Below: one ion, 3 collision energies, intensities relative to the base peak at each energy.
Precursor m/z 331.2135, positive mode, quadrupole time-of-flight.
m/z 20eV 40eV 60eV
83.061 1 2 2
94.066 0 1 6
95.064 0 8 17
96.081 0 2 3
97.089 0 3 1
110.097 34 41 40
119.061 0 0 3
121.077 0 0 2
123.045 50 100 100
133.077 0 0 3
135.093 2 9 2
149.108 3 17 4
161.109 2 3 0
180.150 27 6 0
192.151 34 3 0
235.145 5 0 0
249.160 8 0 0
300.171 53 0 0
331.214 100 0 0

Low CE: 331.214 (C18H27N4O2+) most intense. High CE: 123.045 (C7H7O2+) most intense.
Ion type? [M+H]+
Major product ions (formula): 300.171 C17H22N3O2+, 192.151 C11H18N3+, 180.150 C10H18N3+, 149.108 C9H13N2+, 123.045 C7H7O2+, 110.097 C7H12N+
Suggest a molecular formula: C18H26N4O2
Molecular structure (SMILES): N1(C)CCCC(CNC(=O)c2c(C)coc2C)C1c1ccnn1C
